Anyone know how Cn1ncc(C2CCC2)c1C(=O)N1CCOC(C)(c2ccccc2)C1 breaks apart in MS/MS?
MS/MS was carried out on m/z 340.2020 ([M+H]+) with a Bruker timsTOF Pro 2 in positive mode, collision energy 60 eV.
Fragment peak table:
70.0298 296
91.0550 311
107.0609 308
109.0404 444
115.0550 573
117.0706 521
128.0627 180
135.0558 999
Collision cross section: 181.1
